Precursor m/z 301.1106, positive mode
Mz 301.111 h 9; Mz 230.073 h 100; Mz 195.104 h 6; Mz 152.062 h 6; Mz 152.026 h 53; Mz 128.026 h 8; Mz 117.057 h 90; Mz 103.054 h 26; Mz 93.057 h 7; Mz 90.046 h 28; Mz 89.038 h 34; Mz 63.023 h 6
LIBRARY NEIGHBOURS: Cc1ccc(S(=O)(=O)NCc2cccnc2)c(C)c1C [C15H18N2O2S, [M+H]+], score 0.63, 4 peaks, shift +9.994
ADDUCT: [M+H]+
CANDIDATE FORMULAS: C17H17ClN2O (+1.3 ppm), C8H13FN10S (+1.3 ppm), C12H22F2O2S2 (+1.3 ppm), C7H18ClFN8S (-4.8 ppm), C16H22Cl2O (-4.8 ppm); 21 CHNOPSFCl formulas within 5 ppm
FORMULA: C17H17ClN2O
CLASS: Organoheterocyclic compounds > Benzoxazines
NAME: 6-chloro-N-ethyl-4-methyl-4-phenyl-3,1-benzoxazin-2-amine
SMILES: CCN=C1Nc2ccc(Cl)cc2C(C)(c2ccccc2)O1
INSTRUMENT: Orbitrap ID-X, MSn scans merged into one pseudo-MS2
COLLISION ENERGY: NCE 20/30/40/60 merged
